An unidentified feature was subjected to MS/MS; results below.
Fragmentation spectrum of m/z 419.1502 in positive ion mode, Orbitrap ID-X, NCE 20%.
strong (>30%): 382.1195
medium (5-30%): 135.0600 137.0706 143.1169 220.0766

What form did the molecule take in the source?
[M+H]+
So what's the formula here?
C23H19FN4O3
Which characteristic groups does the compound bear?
amide; lactam; benzene ring; aryl fluoride; alkyne
Structure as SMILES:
C#CCNC(=O)c1cccc(-c2noc(C3CC(=O)N(C)C3c3ccc(F)cc3)n2)c1
